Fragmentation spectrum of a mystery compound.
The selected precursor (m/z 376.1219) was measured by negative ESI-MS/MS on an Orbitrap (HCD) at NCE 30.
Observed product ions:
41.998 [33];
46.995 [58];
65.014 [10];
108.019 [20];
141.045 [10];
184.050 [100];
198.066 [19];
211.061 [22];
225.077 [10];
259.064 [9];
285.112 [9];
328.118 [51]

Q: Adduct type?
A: [M-H]-
Q: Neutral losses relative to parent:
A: CH4S (methanethiol) to 328.118
Q: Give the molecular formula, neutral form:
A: C20H19N5OS
Q: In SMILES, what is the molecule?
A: CSc1nn(Cc2ccccc2)c(N)c1-c1nc(-c2cccc(C)c2)no1
